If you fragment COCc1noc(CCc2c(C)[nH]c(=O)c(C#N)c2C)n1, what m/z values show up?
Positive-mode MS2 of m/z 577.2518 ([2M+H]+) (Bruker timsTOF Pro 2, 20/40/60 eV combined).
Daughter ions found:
**ABUNDANT (over 30%)** 161.072 289.130
**LESS ABUNDANT (5 to 30%)** 175.087
**LOW ABUNDANCE (up to 5%)** 203.081
Collision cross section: 221.8
